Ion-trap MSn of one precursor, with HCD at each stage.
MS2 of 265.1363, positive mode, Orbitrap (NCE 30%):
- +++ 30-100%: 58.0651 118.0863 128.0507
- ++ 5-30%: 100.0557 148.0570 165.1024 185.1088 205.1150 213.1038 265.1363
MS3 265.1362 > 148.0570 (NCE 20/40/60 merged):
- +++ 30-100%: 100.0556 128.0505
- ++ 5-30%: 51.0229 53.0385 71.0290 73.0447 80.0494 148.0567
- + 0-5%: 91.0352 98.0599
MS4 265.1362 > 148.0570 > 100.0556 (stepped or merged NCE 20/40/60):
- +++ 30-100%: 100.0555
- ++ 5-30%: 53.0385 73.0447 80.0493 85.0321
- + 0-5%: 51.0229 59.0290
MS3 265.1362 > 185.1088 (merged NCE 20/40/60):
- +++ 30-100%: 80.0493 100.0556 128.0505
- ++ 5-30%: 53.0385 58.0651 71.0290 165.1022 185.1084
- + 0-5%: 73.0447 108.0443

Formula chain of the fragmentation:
C11H19F2N2O3+ -(C5H11NO2)-> C6H8F2NO+ -(CHFO)-> C5H7FN+
C11H19F2N2O3+ -(C2H5FO2)-> C9H14FN2O+
1. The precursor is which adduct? [M+H]+
2. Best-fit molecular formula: C11H18F2N2O3
3. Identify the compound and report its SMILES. CCC(NC(=O)C1CCNCC1(F)F)C(=O)OC
